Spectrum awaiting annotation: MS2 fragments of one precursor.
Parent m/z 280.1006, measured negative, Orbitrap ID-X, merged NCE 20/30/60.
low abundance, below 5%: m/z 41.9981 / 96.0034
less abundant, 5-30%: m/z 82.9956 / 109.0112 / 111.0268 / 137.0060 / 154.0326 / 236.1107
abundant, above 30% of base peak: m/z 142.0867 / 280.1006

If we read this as [M-H]-, the neutral should be 280.1006 + 1.0073 = 281.1079 Da.
We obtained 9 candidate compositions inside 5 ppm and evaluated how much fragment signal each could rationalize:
C8H20N5O2PS +1.2 ppm, 86%
C11H17F2NO5 +1.4 ppm, 48%
C14H19NO3S -2.4 ppm, 100%
C7H16FN7O2S +3.0 ppm, 86%
C7H19N7OS2 -4.9 ppm, 31%
Selected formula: C14H19NO3S (error -2.4 ppm, RDBE 6).
Interpretation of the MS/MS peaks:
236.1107 C13H18NOS-, loss of carbon dioxide (CO2)
154.0326 C7H8NOS-, loss of C7H10O2
142.0867 C7H12NO2-, loss of C7H6OS
137.0060 C7H5OS-, loss of C7H13NO2
111.0268 C6H7S-, loss of C8H11NO3
109.0112 C6H5S-, loss of C8H13NO3
82.9956 C4H3S-, loss of C10H15NO3
Substructures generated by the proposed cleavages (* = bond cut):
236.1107 *CC1CCN(C(=O)CCc2ccsc2)CC1
154.0326 *N(*)C(=O)CCc1ccsc1
142.0867 *N1CCC(CC(=O)O)CC1
137.0060 *C(=O)CCc1ccsc1
All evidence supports C14H19NO3S with the connectivity C1CC(CC(=O)O)CCN1C(=O)CCc1ccsc1.
